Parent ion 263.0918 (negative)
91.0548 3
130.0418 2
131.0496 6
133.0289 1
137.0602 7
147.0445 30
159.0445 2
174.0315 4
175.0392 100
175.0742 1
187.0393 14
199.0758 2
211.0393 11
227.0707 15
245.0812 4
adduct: [M-H]-
neutral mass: 264.0998
formula: C14H16O5
fragments: 227.0707 C14H11O3-, 175.0392 C10H7O3-, 147.0445 C9H7O2-
class: Phenylpropanoids and polyketides > Coumarins and derivatives
np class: Shikimates and Phenylpropanoids / Coumarins / Simple coumarins
smiles: c1(=O)ccc2cc(CC(O)C(C)(C)O)c(O)cc2o1
name: (+)-Peusedanol
main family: Apiaceae
instrument: Orbitrap ID-X
collision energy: NCE 60%
